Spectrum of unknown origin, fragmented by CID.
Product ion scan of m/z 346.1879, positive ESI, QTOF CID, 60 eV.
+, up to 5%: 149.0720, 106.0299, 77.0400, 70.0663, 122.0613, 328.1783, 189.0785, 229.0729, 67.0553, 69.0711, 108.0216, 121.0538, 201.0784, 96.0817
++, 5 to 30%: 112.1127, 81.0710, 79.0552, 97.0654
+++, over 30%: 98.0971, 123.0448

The [M+H]+ assignment implies a neutral mass of 346.1879 - 1.0073 = 345.1806 Da.
37 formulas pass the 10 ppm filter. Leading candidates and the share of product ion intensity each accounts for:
C17H23N5O3 +1.5 ppm, 100%
C14H24FN5O4 -1.8 ppm, 100%
C15H28N3O4P -3.2 ppm, 100%
C12H24ClN9O +4.0 ppm, 100%
C11H24N9O2P +4.5 ppm, 99%
Rather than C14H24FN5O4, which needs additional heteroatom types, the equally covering C17H23N5O3 is selected (+1.5 ppm, RDBE 9).
Fragments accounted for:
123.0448 C7H7O2+, loss of C10H17N5O
112.1127 C7H14N+, loss of C10H10N4O3
106.0299 C6H4NO+, loss of C11H20N4O2
98.0971 C6H12N+, loss of C11H12N4O3
97.0654 C6H9O+, loss of C11H15N5O2
81.0710 C6H9+, loss of C11H15N5O3
79.0552 C6H7+, loss of C11H17N5O3
Here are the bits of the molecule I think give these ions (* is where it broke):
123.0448 *C(=O)c1ccc(CC)o1
98.0971 *N1CCCCCC1
97.0654 *c1ccc(CC)o1
81.0710 *CCCCCC*
Confirmed: CCc1ccc(C(=O)Nc2ncn(CC(=O)N3CCCCCC3)n2)o1 (C17H23N5O3).
A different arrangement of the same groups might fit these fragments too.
